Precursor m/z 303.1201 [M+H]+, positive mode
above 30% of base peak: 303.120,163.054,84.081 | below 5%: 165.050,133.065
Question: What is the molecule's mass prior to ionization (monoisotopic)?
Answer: 302.1123
Question: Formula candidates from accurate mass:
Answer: C13H22N2O2S2 (+1.8 ppm), C17H18O5 (-8.6 ppm), C11H21F3N2S2 (+9.9 ppm); 45 CHNOPSFCl formulas within 10 ppm
Question: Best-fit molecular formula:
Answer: C13H22N2O2S2
Question: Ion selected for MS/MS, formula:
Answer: C13H23N2O2S2+
Question: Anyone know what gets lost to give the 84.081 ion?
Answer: C8H13NO2S2
Question: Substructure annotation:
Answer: secondary amine; sulfonamide; piperidine; thiophene
Question: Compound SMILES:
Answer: CC(C)(C)c1ccc(S(=O)(=O)NC2CCCNC2)s1
Question: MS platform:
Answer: Bruker timsTOF Pro 2
Question: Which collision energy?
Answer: 20 eV
Question: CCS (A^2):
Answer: 176.0
